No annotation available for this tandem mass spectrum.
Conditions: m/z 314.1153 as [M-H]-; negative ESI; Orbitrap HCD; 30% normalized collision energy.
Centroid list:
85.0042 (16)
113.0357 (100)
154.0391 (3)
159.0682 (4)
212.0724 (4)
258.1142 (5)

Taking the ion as [M-H]-, the neutral mass is 314.1153 + 1.0073 = 315.1226 Da.
Within 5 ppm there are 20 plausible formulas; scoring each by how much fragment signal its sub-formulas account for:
C9H17N9O2S 0.0 ppm, 98%
C9H23ClN5O3P -0.4 ppm, 97%
C11H20F3N3O2S -0.8 ppm, 97%
C16H17N3O4 +2.1 ppm, 97%
C11H18ClN7O2 +4.8 ppm, 100%
Parsimony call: C16H17N3O4 (+2.1 ppm, RDBE 10) beats C11H18ClN7O2, which covers the fragments equally but needs more heteroatom kinds.
Peak-by-peak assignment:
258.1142 C15H16NO3-, loss of CN2O
212.0724 C13H10NO2-, loss of C3H6N2O2
154.0391 C6H6N2O3-, loss of C10H10NO
113.0357 C4H5N2O2-, loss of C12H11NO2
85.0042 C2HN2O2-, loss of C14H15NO2
Fragment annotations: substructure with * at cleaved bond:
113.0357 *NN=C(*)C(=O)OCC
Pretty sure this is CCOC(=O)C1=NNC2C(=O)N(c3cc(C)ccc3C)C(=O)C12 - formula checks out as C16H17N3O4.
